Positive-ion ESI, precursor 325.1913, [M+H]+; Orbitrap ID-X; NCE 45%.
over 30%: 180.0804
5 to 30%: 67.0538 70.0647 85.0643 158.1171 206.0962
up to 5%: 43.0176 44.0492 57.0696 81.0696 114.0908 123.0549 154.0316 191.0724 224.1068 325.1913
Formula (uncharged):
C20H24N2O2
What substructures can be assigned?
alcohol; secondary amine; benzene ring; indole
Name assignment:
1-(9H-carbazol-9-yl)-3-[(tetrahydro-2-furanylmethyl)amino]-2-propanol
What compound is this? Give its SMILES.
OC(CNCC1CCCO1)Cn1c2ccccc2c2ccccc21
